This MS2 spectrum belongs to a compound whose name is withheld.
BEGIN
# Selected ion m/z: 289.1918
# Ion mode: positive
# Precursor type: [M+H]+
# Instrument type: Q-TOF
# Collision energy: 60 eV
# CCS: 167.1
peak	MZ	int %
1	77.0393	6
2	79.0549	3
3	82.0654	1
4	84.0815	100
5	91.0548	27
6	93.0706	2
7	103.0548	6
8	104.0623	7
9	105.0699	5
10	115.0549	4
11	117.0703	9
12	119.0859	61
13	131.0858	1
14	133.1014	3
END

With [M+H]+ as the ion type, we get M = 289.1918 - 1.0073 = 288.1845.
11 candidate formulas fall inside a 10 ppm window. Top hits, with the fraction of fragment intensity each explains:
C10H24N8S +0.2 ppm, 91%
C17H24N2O2 +2.6 ppm, 100%
C10H21FN8O +7.9 ppm, 91%
C12H22F2N6 -10.0 ppm, 91%
In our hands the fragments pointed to C17H24N2O2: +2.6 ppm, RDBE 7.
So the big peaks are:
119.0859 C9H11+, loss of C8H14N2O2
117.0703 C9H9+, loss of C8H16N2O2
104.0623 C8H8+, loss of C9H17N2O2
103.0548 C8H7+, loss of C9H18N2O2
91.0548 C7H7+, loss of C10H18N2O2; benzyl/tropylium
84.0815 C5H10N+, loss of C12H15NO2
77.0393 C6H5+, loss of C11H20N2O2; phenyl
Fragments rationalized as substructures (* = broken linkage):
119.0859 *Cc1ccc(C)cc1C
117.0703 *Cc1ccc(C)cc1C
104.0623 *c1ccc(C)cc1C
103.0548 *c1ccc(C)cc1C
The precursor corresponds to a C17H24N2O2 species with structure Cc1ccc(CCC(=O)NC2CCCCNC2=O)c(C)c1.
